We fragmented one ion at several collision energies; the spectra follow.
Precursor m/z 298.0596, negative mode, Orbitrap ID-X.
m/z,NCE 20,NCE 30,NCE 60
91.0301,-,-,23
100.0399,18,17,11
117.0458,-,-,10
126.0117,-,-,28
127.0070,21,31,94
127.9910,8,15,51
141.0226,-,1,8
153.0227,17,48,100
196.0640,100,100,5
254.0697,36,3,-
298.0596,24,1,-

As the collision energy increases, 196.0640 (C9H11ClN3-) gives way to 153.0227 (C7H6ClN2-) as the dominant ion.
Question: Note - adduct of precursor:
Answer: [M-H]-
Question: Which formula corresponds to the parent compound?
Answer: C12H14ClN3O4
Question: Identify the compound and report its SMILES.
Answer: O=C(O)c1cnc(N2CCN(C(=O)CO)CC2)c(Cl)c1
